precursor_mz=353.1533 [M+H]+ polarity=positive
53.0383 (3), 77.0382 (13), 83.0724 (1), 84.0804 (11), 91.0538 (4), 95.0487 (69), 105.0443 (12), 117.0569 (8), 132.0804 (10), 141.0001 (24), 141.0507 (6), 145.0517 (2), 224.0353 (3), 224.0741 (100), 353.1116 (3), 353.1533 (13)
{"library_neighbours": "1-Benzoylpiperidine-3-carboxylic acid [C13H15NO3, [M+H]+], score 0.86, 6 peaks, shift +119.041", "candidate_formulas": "C10H24N8O2S2 (-1.0 ppm), C17H24N2O4S (+1.0 ppm), C10H18F6N6O (+4.0 ppm), C12H24F4N2O3S (+4.7 ppm); 36 CHNOPSFCl formulas within 5 ppm", "formula": "C17H24N2O4S", "fragments": "224.0741 C11H14NO2S+; 141.0001 C6H5O2S+; 132.0804 C9H10N+; 105.0443 C6H5N2+; 95.0487 C6H7O+; 84.0804 C5H10N+; 77.0382 C6H5+; 53.0383 C4H5+", "diagnostic_ions": "84.0804 = tetrahydropyridinium (piperidine type); 77.0382 = phenyl", "groups": "amide, sulfonamide, benzene ring, piperidine", "smiles": "O=C(NCC1CCCO1)C1CCCCN1S(=O)(=O)c1ccccc1", "instrument": "Orbitrap ID-X", "collision_energy": "NCE 20/30/60 merged"}
